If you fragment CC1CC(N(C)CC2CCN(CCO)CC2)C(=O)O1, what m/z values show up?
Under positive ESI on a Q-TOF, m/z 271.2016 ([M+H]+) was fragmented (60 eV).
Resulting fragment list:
strong (>30%): 98.097 [C6H12N+] 142.123 [C8H16NO+]
medium (5-30%): 82.066 [C5H8N+] 88.076 [C4H10NO+]
weak (<5%): 69.071 [C5H9+] 70.066 [C4H8N+] 79.056 [C6H7+] 94.066 [C6H8N+] 96.082 [C6H10N+] 100.075 [C5H10NO+] 124.114 [C8H14N+]
